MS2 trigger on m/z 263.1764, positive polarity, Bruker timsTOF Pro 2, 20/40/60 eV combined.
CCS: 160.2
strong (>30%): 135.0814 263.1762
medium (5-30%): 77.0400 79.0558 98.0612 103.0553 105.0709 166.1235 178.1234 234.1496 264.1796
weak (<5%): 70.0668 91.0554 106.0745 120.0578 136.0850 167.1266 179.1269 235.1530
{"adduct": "[M+H]+", "neutral_mass": "262.1681", "precursor_ion": "C15H23N2O2+", "fragments": "234.1496 C14H20NO2+, 178.1234 C11H16NO+, 166.1235 C10H16NO+, 135.0814 C9H11O+, 105.0709 C8H9+", "formula": "C15H22N2O2", "smiles": "COc1ccccc1CCN(C)C(=O)C1CCNC1", "name": "N-[2-(2-methoxyphenyl)ethyl]-N-methylpyrrolidine-3-carboxamide"}
